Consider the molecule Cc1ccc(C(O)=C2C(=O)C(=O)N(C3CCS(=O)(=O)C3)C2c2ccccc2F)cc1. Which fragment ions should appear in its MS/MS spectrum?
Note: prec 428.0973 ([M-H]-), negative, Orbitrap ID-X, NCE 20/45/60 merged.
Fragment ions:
strong (> 30 %): 95.0296 [C6H4F-] 428.0948 [C22H19FNO5S-]
medium (5–30 %): 143.0494 [C10H7O-] 211.0916 [C15H12F-] 239.0861 219.0803 [C16H11O-] 262.0857 [C17H12NO2-] 75.0235 [C6H3-] 148.0321 310.0864 115.0548 [C9H7-] 191.0856 [C15H11-]
